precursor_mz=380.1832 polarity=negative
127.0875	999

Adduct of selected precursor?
[M+HCOO]-
Which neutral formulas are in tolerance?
C17H25N3O4 (+1.5 ppm), C18H21N7 (-2.5 ppm), C16H30ClNO4 (-4.0 ppm); 26 CHNOPSFCl formulas within 10 ppm
Which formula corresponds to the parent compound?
C17H25N3O4
Which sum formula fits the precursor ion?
C18H26N3O6-
Substructures:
amide, methoxy, urea, benzene ring, piperidine
Q: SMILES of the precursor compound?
COc1ccc(CCNC(=O)N2CCCC(C(N)=O)C2)cc1OC
Instrument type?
Bruker timsTOF Pro 2
Collision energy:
40 eV
Collision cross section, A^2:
188.3
